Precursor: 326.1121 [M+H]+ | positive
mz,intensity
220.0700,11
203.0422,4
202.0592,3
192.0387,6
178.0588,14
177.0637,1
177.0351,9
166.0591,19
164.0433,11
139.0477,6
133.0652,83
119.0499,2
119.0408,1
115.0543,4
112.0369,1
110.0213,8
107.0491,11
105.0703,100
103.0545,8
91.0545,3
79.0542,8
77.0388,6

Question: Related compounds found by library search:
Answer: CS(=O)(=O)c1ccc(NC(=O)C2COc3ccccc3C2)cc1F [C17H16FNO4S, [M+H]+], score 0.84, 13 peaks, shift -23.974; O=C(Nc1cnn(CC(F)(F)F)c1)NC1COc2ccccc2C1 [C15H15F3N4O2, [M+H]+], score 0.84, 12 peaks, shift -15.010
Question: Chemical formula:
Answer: C15H14F3N3O2
Question: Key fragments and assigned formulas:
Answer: 220.0700 C8H9F3N3O+; 178.0588 C6H7F3N3+; 166.0591 C5H7F3N3+; 164.0433 C5H5F3N3+; 133.0652 C9H9O+; 107.0491 C7H7O+; 105.0703 C8H9+; 103.0545 C8H7+
Question: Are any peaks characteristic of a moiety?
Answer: 77.0388 = phenyl
Question: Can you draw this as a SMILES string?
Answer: O=C(Nc1cnn(CC(F)(F)F)c1)C1COc2ccccc2C1
Question: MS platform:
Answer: Bruker timsTOF Pro 2
Question: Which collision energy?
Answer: 40 eV
Question: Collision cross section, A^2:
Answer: 173.5
